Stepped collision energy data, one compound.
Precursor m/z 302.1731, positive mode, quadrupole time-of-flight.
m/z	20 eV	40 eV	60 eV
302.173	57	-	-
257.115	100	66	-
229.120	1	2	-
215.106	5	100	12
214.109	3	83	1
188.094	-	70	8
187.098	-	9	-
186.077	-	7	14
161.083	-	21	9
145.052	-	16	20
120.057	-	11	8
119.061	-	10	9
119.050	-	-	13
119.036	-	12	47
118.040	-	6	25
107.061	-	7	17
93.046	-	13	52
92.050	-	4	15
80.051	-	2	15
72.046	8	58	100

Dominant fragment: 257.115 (C12H13N6O+) at low energy, 72.046 (C3H6NO+) at high energy.
1. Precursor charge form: [M+H]+
2. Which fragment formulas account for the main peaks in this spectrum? 257.115 C12H13N6O+, 215.106 C10H11N6+, 214.109 C11H12N5+, 188.094 C9H10N5+, 186.077 C9H8N5+, 161.083 C8H9N4+, 145.052 C7H5N4+, 120.057 C6H6N3+
3. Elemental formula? C14H19N7O
4. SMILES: CN(C)C(=O)N1CCN(c2cncc(-n3cccn3)n2)CC1
